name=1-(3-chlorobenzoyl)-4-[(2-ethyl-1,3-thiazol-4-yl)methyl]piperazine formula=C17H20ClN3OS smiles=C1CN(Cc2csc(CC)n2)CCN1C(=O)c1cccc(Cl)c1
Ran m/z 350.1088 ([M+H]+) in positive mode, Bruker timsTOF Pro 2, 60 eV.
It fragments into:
140.9897[5]  138.9965[19]  126.0378[47]  111.0006[30]  75.0224[3]  70.9952[100]
Ion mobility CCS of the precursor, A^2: 187.3
